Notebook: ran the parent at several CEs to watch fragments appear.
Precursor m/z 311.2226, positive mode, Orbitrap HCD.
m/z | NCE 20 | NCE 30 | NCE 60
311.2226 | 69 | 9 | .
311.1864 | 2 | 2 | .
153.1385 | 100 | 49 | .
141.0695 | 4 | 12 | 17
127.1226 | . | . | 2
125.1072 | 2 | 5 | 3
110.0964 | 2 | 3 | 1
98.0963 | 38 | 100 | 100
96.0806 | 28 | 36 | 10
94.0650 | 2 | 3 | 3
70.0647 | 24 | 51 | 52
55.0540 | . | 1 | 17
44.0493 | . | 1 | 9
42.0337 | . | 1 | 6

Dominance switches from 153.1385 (C9H17N2+) to 98.0963 (C6H12N+) across the collision energy range.
1. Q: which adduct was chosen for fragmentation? [M+H]+
2. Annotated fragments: 153.1385 C9H17N2+; 98.0963 C6H12N+; 96.0806 C6H10N+; 70.0647 C4H8N+; 55.0540 C4H7+
3. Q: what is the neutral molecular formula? C19H26N4
4. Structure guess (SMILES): CN1CCC(N2CC(n3c(C4CC4)nc4ccccc43)C2)CC1
